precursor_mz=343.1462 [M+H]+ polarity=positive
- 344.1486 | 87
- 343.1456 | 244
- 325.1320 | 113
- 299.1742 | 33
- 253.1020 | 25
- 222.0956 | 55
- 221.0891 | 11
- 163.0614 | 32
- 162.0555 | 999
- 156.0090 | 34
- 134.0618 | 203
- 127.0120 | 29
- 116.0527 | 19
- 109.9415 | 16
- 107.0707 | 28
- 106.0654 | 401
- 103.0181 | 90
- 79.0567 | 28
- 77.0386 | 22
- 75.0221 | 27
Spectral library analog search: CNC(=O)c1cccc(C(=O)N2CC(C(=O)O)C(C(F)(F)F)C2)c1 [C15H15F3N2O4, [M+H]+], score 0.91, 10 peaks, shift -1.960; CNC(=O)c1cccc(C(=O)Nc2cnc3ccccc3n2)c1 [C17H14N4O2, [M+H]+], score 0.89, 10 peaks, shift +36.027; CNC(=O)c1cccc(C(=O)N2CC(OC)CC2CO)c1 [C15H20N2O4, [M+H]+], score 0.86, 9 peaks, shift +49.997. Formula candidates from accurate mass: C20H23O3P (+1.3 ppm), C19H19FN2O3 (+2.8 ppm), C11H24ClFN6OS (-4.6 ppm), C19H22ClF3 (+7.9 ppm), C9H23FN8OS2 (-9.1 ppm); 66 CHNOPSFCl formulas within 10 ppm. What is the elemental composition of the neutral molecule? C19H19FN2O3. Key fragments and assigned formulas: 325.1320 C19H18FN2O2+, 162.0555 C9H8NO2+, 106.0654 C7H8N+. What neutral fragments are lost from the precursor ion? H2O (water) to 325.1320. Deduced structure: CNC(=O)c1cccc(C(=O)N2CC(O)CC2c2ccc(F)cc2)c1. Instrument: Bruker timsTOF Pro 2. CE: 20/40/60 eV combined.
